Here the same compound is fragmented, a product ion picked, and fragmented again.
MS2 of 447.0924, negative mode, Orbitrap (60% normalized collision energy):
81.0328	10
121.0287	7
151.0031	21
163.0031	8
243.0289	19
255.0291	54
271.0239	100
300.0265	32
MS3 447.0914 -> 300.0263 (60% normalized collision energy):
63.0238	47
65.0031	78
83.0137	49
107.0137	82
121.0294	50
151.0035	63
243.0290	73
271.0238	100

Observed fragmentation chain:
C21H19O11- -(C6H11O4)-> C15H8O7-
1. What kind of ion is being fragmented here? [M-H]-
2. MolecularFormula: C21H20O11
3. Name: quercitrin
4. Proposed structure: o1c(-c2ccc(O)c(O)c2)c(OC2OC(C)C(O)C(O)C2O)c(=O)c2c(O)cc(O)cc12
5. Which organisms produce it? Hypericum perforatum, Malus pumila and others
